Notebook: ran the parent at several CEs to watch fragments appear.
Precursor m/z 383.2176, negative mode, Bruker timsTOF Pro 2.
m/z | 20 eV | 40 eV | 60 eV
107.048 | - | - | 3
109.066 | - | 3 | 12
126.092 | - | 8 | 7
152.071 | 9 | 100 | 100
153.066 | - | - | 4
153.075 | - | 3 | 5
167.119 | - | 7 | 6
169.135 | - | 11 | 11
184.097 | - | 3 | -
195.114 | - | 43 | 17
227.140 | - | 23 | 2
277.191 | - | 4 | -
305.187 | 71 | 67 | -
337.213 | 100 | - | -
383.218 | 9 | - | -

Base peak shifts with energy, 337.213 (C18H29N2O4-) first, then 152.071 (C8H10NO2-) at the top of the ramp.
Question: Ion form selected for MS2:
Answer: [M+HCOO]-
Question: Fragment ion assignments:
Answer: 337.213 C18H29N2O4-; 305.187 C17H25N2O3-; 227.140 C11H19N2O3-; 195.114 C10H15N2O2-; 169.135 C9H17N2O-; 152.071 C8H10NO2-; 109.066 C7H9O-
Question: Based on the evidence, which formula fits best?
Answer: C18H30N2O4
Question: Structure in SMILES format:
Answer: COC(=O)C1CCC(C(=O)NCCNC(=O)CC2CCCC2)CC1
